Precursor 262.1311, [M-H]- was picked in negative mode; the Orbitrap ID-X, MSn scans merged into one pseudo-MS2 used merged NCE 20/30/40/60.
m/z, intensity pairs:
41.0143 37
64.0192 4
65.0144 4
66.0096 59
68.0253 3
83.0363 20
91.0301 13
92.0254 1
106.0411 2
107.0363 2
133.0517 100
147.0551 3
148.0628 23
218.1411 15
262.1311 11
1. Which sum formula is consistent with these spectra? C12H17N5O2
2. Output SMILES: CCCCC(Nc1cc(C)nc2ncnn12)C(=O)O
